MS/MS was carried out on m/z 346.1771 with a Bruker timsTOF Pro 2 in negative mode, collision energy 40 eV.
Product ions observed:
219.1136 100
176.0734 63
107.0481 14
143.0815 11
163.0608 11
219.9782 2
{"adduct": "[M-H]-", "formula": "C18H25N3O4", "groups": "amide; phenol; tertiary amine; benzene ring; piperazine; morpholine", "smiles": "Cc1ccc(O)c(C(=O)N2CCN(C(=O)CN3CCOCC3)CC2)c1"}
